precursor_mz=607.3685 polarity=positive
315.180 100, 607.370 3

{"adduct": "[2M+Na]+", "formula": "C15H24N4O2", "fragments": "315.180 C15H24N4NaO2+", "instrument": "Bruker timsTOF Pro 2", "collision_energy": "20/40/60 eV combined", "ccs": "254.4"}
